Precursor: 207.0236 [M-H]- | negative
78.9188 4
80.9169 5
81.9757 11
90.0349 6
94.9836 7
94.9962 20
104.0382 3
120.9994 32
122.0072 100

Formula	C9H8N2O2S
Instrument	Orbitrap ID-X
Collision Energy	NCE 60
